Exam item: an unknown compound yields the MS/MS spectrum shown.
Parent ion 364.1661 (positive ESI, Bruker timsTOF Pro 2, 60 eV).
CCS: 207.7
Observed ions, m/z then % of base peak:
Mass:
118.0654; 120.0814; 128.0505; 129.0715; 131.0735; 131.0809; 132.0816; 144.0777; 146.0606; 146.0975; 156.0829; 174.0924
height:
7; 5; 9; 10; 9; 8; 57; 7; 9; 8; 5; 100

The [M+H]+ assignment implies a neutral mass of 364.1661 - 1.0073 = 363.1588 Da.
10 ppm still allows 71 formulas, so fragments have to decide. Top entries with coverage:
C14H21N9OS -0.4 ppm, 100%
C21H21N3O3 +1.5 ppm, 100%
C18H22FN3O4 -1.7 ppm, 100%
Candidate C21H21N3O3 preferred (+1.5 ppm, RDBE 13); candidates such as C14H21N9OS achieve the same coverage only with more heteroatom kinds.
So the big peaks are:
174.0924 C11H12NO+, loss of C10H10N2O2
146.0606 C9H8NO+, loss of C12H14N2O2
132.0816 C9H10N+, loss of C12H12N2O3
129.0715 C10H9+, loss of C11H13N3O3
128.0505 C9H6N+, loss of C12H16N2O3
Suggested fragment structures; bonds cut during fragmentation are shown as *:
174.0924 *C(C)c1ccc2c(c1)CCC(=O)N2
We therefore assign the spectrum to CC(NC(=O)C1CC(=O)Nc2ccccc21)c1ccc2c(c1)CCC(=O)N2, a compound of formula C21H21N3O3.
